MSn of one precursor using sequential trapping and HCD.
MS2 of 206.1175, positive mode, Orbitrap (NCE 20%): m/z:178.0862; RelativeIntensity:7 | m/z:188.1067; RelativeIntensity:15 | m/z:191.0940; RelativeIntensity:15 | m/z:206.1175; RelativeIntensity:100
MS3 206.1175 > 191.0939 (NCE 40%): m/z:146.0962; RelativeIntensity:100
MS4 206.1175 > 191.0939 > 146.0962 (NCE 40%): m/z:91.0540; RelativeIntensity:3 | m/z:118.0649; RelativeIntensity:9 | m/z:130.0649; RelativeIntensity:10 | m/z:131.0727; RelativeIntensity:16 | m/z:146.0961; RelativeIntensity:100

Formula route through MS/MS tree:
C12H16NO2+ -(CH3)-> C11H13NO2+ -(CHO2)-> C10H12N+
1. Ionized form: [M+H]+
2. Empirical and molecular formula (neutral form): C12H15NO2
3. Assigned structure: CN1CCCc2cc(CC(=O)O)ccc21
4. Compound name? 2-(1-methyl-1,2,3,4-tetrahydroquinolin-6-yl)acetic acid
